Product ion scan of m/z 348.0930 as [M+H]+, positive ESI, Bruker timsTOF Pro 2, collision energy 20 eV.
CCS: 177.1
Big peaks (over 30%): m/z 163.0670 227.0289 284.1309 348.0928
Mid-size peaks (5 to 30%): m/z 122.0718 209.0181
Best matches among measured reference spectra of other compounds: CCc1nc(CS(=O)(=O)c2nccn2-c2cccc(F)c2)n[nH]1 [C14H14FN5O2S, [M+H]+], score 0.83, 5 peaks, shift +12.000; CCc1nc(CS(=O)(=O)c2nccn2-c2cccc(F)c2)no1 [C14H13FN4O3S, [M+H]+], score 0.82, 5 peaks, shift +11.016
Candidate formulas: C10H17F4N5S2 (-1.2 ppm), C15H14FN5O2S (+1.4 ppm), C9H14ClF4N7O (-7.9 ppm); 84 CHNOPSFCl formulas within 10 ppm
What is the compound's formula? C15H14FN5O2S
Assign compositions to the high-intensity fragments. 227.0289 C9H8FN2O2S+; 209.0181 C9H6FN2OS+; 163.0670 C9H8FN2+
Enter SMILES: c1(C2CC2)n[nH]c(CS(=O)(=O)c2nccn2-c2cccc(F)c2)n1
